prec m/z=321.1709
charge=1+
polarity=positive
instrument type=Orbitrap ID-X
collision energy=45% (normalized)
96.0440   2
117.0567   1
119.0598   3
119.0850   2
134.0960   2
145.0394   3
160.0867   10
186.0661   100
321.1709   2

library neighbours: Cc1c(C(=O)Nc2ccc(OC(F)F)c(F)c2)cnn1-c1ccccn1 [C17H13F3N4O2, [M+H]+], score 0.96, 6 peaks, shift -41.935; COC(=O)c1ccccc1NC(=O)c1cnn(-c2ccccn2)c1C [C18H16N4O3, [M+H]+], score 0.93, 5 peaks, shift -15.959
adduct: [M+H]+
formula: C19H20N4O
fragments: 186.0661 C10H8N3O+; 160.0867 C9H10N3+
smiles: Cc1cc(C)c(NC(=O)c2cnn(-c3ccccn3)c2C)c(C)c1
